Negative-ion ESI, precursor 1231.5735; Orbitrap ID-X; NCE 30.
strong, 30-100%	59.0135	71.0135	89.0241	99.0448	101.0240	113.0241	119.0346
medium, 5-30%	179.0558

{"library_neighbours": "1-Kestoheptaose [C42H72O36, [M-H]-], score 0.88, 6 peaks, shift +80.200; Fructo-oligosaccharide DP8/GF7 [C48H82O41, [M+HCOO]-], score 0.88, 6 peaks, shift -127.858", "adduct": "[M-H]-", "formula": "C59H92O27", "precursor_ion": "C59H91O27-", "fragments": "179.0558 C6H11O6-, 119.0346 C4H7O4-, 113.0241 C5H5O3-, 101.0240 C4H5O3-, 99.0448 C5H7O2-, 89.0241 C3H5O3-, 71.0135 C3H3O2-, 59.0135 C2H3O2-", "diagnostic_ions": "113.0241 = hexuronic-acid or hexose ring fragment; 59.0135 = acetate or sugar cross-ring ion", "class": "Terpene glycosides", "smiles": "C1(O)C(O)C2(C)C(=CCC3C4(C)CCC(OC5OC(C(=O)O)C(O)C(OC6OCC(O)C(OC7OCC(O)C(O)C7O)C6O)C5OC5OC(CO)C(O)C(O)C5O)C(C)(C)C4CCC32C)C2CC(C)(C)C(OC(=O)C(C)=CC)C(OC(C)=O)C21CO"}
